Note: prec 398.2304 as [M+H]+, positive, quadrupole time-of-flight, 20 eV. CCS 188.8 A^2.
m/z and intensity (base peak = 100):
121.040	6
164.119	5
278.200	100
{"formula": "C20H27N7O2", "smiles": "N1(C(=O)Nc2ccncc2)CCN(C2CCCN(c3cc(C)nn3C)C2=O)CC1"}
